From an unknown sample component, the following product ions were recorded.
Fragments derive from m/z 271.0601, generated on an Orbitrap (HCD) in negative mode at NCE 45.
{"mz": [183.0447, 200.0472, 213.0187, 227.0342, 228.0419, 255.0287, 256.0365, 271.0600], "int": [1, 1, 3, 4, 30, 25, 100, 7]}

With [M-H]- as the ion type, we get M = 271.0601 + 1.0073 = 272.0674.
Even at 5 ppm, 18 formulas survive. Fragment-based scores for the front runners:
C10H13ClN4O3 -0.9 ppm, 100%
C7H16N2O7S -1.6 ppm, 94%
C13H14F2O2S -3.2 ppm, 99%
C15H12O5 -4.0 ppm, 100%
Fragment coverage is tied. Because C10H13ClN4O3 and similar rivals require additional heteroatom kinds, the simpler C15H12O5 is chosen (-4.0 ppm; RDBE 10).
Fragment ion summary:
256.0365 C14H8O5-, loss of a methyl radical (CH3)
255.0287 C14H7O5-, loss of CH4
228.0419 C13H8O4-, loss of C2H3O
227.0342 C13H7O4-, loss of C2H4O
Interpreted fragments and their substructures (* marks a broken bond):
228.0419 *c1cc(O)c2c(=O)oc3cc(O)cc(*)c3c2c1
227.0342 *c1cc(O)c2c(=O)oc3cc(O)cc(*)c3c2c1
Biosynthetic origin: Shikimates and Phenylpropanoids > Coumarins > Isocoumarins
The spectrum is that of Alternariol monomethyl ether, C15H12O5, SMILES c1(C)cc(O)cc2oc(=O)c3c(O)cc(OC)cc3c12.
